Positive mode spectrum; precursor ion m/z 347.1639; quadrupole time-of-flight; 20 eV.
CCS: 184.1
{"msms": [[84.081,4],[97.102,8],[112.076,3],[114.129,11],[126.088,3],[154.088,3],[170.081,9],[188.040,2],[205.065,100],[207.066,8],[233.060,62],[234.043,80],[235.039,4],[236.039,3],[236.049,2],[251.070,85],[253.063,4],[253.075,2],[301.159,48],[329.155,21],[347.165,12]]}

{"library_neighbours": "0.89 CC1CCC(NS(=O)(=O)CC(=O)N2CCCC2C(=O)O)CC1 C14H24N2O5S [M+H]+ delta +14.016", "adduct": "[M+H]+", "candidate_formulas": "C15H26N2O5S (+1.1 ppm), C10H27ClN6O3S (+3.6 ppm), C21H21F3O (+6.3 ppm), C11H17F3N10 (-6.8 ppm), C17H28FO2PS (+10.0 ppm); 65 CHNOPSFCl formulas within 10 ppm", "formula": "C15H26N2O5S", "rdbe": "4", "smiles": "CC1CCC(NS(=O)(=O)CC(=O)N2CCCCC2C(=O)O)CC1", "name": "1-{2-[(4-methylcyclohexyl)sulfamoyl]acetyl}piperidine-2-carboxylic acid"}
